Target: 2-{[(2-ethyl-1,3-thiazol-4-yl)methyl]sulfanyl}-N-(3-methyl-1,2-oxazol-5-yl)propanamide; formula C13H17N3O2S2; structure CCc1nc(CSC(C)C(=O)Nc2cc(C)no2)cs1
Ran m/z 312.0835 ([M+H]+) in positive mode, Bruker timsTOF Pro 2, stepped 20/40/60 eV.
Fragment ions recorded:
strong (>30%): 126.0378 [C6H8NS+] 186.0411 [C8H12NS2+]
medium (5-30%): 70.9961 [C3H3S+] 214.0359 [C9H12NOS2+] 312.0841 [C13H18N3O2S2+]
weak (<5%): 99.0558 [C4H7N2O+] 224.0855
